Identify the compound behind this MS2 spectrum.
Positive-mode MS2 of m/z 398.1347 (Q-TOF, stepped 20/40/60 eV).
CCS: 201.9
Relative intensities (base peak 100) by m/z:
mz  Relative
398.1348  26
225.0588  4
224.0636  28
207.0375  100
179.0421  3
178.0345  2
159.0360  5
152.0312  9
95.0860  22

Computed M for [M+H]+: 398.1347 - 1.0073 = 397.1274
10 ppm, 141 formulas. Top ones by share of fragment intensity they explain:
C16H15F4N7O 0.0 ppm, 100%
C18H21F2N3O3S +0.6 ppm, 100%
C13H19N9O4S -1.6 ppm, 100%
Both C18H21F2N3O3S and C16H15F4N7O account for the product ions equally. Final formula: C18H21F2N3O3S (+0.6 ppm, RDBE 9).
Can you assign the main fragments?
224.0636 C10H8F2N3O+, loss of C8H14O2S
207.0375 C10H5F2N2O+, loss of C8H17NO2S
179.0421 C9H5F2N2+, loss of C9H17NO3S
95.0860 C7H11+, loss of C11H11F2N3O3S
Pieces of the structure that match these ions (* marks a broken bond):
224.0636 *NC(=O)c1ccn(-c2ccc(F)cc2F)n1
207.0375 *C(=O)c1ccn(-c2ccc(F)cc2F)n1
179.0421 *c1ccn(-c2ccc(F)cc2F)n1
95.0860 *CC1CCC(*)CC1
Which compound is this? 1-(2,4-difluorophenyl)-N-[4-(methanesulfonylmethyl)cyclohexyl]-1H-pyrazole-3-carboxamide, C18H21F2N3O3S, SMILES CS(=O)(=O)CC1CCC(NC(=O)c2ccn(-c3ccc(F)cc3F)n2)CC1.
